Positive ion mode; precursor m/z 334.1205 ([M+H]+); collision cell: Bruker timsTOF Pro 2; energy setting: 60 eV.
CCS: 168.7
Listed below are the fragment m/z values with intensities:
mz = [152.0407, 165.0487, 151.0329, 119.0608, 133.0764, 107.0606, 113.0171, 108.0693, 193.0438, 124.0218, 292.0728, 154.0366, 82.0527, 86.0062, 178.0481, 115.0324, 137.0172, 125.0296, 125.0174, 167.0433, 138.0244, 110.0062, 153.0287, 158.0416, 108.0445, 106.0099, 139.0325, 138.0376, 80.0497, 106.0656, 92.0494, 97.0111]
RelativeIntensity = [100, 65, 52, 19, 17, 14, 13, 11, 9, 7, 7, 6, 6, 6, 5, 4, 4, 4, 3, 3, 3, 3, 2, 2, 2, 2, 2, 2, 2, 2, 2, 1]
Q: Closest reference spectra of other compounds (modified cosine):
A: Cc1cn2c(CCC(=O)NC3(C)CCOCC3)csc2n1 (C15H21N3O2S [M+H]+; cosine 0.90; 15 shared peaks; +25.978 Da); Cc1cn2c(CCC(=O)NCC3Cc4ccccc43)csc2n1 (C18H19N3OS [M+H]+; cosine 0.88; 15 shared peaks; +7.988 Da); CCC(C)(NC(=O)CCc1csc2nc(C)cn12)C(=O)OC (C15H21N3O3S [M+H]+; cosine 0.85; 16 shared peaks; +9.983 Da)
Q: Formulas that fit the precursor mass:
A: C10H22Cl2FN5O2 (-0.7 ppm), C9H13F6N7 (-1.3 ppm), C19H15F4N (-2.5 ppm), C14H18F3N3OS (+2.9 ppm), C11H19N5O5S (+7.6 ppm); 70 CHNOPSFCl formulas within 10 ppm
Q: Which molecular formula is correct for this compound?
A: C14H18F3N3OS
Q: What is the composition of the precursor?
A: C14H19F3N3OS+
Q: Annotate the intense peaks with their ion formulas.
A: 193.0438 C9H9N2OS+; 152.0407 C7H8N2S+; 151.0329 C7H7N2S+
Q: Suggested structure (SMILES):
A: Cc1cn2c(CCC(=O)N(CC(F)(F)F)C(C)C)csc2n1
